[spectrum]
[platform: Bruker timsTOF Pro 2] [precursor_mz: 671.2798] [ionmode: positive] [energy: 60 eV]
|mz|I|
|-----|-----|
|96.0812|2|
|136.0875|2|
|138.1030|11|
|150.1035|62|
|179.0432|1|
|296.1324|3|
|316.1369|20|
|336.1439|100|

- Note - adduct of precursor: [2M+H]+
- Which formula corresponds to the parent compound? C16H16F3N5
- Major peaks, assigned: 336.1439 C16H17F3N5+; 316.1369 C16H16F2N5+; 150.1035 C8H12N3+; 138.1030 C7H12N3+
- Translate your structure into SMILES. N#Cc1cc(NCc2nnc3n2CCCCC3)ccc1C(F)(F)F
